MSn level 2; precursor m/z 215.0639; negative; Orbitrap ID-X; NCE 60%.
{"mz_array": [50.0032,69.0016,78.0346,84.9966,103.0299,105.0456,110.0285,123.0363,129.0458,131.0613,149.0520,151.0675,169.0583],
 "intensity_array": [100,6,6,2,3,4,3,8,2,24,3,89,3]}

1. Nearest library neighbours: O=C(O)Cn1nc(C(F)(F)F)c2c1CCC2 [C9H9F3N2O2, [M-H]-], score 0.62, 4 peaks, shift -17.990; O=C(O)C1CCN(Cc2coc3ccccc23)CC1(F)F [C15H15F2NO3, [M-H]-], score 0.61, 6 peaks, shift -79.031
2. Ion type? [M-H]-
3. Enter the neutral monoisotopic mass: 216.0710
4. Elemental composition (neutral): C9H10F2N2O2
5. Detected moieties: carboxylic acid, imidazole
6. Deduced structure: O=C(O)c1c(C(F)F)nc2n1CCCC2
